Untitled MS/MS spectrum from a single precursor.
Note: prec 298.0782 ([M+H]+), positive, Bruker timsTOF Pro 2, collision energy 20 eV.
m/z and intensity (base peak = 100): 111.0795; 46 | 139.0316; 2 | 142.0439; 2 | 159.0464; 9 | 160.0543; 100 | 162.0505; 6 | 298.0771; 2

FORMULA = C13H16ClN3OS
SMILES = Cc1nnc(CS(=O)C(C)c2ccccc2Cl)n1C
